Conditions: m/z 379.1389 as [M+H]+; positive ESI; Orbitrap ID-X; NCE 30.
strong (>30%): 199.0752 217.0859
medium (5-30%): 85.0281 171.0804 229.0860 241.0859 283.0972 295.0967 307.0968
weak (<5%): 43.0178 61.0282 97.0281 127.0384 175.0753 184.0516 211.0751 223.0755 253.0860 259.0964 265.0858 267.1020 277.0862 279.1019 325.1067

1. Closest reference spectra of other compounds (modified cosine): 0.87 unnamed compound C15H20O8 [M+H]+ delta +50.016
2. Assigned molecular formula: C19H22O8
3. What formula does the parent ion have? C19H23O8+
4. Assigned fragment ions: 241.0859 C15H13O3+, 229.0860 C14H13O3+, 217.0859 C13H13O3+, 199.0752 C13H11O2+, 85.0281 C4H5O2+
5. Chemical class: Carbohydrates and carbohydrate conjugates
6. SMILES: CC(=O)c1c(C)cc2cccc(O)c2c1OC1OC(CO)C(O)C(O)C1O
